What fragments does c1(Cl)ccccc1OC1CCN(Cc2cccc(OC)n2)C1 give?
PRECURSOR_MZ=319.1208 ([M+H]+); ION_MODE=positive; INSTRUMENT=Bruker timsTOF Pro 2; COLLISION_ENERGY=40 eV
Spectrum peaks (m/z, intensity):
68.050 / 0.03, 77.039 / 0.12, 79.043 / 0.03, 79.055 / 0.07, 80.050 / 0.02
83.073 / 0.03, 91.042 / 0.02, 92.050 / 0.07, 94.066 / 0.10, 107.037 / 0.06
108.045 / 0.02, 110.060 / 0.04, 122.061 / 1.00, 123.068 / 0.44, 151.087 / 0.35
162.093 / 0.02, 191.119 / 0.06, 210.069 / 0.10
CCS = 169.7
